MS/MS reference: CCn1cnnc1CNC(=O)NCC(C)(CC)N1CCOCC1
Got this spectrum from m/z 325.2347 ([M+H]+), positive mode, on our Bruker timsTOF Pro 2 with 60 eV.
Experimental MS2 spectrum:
- (110.0716;1.00) <C5H8N3+>
- (98.0716;0.72) <C4H8N3+>
- (82.0402;0.38) <C3H4N3+>
- (70.0403;0.34) <C2H4N3+>
- (153.0772;0.14) <C6H9N4O+>
- (88.0759;0.11) <C4H10NO+>
- (127.0978;0.09) <C5H11N4+>
- (173.0713;0.04)
- (83.0602;0.04)
- (125.0458;0.03) <C4H5N4O+>
Collision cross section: 172.1
